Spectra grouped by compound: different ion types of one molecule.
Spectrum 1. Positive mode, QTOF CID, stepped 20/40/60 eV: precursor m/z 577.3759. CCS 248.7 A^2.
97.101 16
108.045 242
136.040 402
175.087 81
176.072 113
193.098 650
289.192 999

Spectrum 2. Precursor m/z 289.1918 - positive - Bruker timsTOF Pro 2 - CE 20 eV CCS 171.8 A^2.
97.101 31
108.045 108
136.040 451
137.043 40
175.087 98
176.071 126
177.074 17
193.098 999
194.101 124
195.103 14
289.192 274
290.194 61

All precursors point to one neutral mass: 288.1843 from 577.3759 as [2M+H]+, 288.1845 from 289.1918 as [M+H]+.
FORMULA	C17H24N2O2
FRAGMENTS	from the [2M+H]+ precursor, 289.192 C17H25N2O2+, 193.098 C10H13N2O2+, 176.072 C10H10NO2+, 136.040 C7H6NO2+, 108.045 C6H6NO+
SMILES	Cc1cc(O)nc(C(=O)N(C2CCC(C)CC2)C2CC2)c1
